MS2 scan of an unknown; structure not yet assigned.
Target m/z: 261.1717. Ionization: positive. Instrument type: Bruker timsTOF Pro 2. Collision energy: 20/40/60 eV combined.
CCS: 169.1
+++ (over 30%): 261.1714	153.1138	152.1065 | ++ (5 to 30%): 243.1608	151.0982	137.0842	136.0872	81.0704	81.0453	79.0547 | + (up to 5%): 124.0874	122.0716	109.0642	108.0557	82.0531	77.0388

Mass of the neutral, [M+H]+ basis: 261.1717 - 1.0073 = 260.1644 Da
Exam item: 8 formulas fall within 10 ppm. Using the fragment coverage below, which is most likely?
C11H21FN4O2 -1.7 ppm, 88%
C14H20N4O +2.7 ppm, 100%
C12H25N2O2P -3.6 ppm, 98%
C13H25ClN2O -4.3 ppm, 58%
C7H17FN10 +8.7 ppm, 84%
Taking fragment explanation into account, C14H20N4O ranks highest (+2.7 ppm; RDBE 7).
Breaking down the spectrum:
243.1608 C14H19N4+, loss of water (H2O)
153.1138 C7H13N4+, loss of C7H8O
151.0982 C7H11N4+, loss of C7H10O
81.0704 C6H9+, loss of C8H12N4O
81.0453 C4H5N2+, loss of C10H16N2O
Spectrum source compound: CN(C)c1nccc(CNC(=O)C2CC2C2CC2)n1, C14H20N4O.
